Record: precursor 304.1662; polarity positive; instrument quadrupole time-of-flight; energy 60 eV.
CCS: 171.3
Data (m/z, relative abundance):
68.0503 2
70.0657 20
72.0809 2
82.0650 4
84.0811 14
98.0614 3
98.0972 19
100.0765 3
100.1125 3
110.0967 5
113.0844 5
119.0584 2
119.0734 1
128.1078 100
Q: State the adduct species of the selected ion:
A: [M+H]+
Q: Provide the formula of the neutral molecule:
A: C16H21N3O3
Q: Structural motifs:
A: amide, lactam, tertiary amine, benzene ring, morpholine
Q: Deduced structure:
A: CC1CN(C(C)C(=O)N2CC(=O)Nc3ccccc32)CCO1
